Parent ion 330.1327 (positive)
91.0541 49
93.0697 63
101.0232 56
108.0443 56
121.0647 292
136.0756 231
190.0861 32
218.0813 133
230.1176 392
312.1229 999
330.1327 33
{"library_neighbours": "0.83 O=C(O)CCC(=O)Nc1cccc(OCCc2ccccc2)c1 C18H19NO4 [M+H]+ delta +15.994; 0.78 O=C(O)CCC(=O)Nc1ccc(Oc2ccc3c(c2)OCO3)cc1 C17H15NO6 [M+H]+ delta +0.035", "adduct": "[M+H]+", "candidate_formulas": "C12H20N5O4P (+0.4 ppm), C13H19F4NO4 (+1.2 ppm), C11H16FN7O4 (+2.0 ppm), C18H19NO5 (-2.7 ppm), C16H18F3NO3 (+4.7 ppm); 23 CHNOPSFCl formulas within 5 ppm", "formula": "C18H19NO5", "fragments": "312.1229 C18H18NO4+; 230.1176 C14H16NO2+; 218.0813 C12H12NO3+; 136.0756 C8H10NO+; 121.0647 C8H9O+", "rdbe": "10", "smiles": "O=C(O)CCC(=O)Nc1ccc(OCCOc2ccccc2)cc1", "name": "4-oxo-4-[4-(2-phenoxyethoxy)anilino]butanoic acid", "instrument": "Orbitrap ID-X", "collision_energy": "NCE 20"}
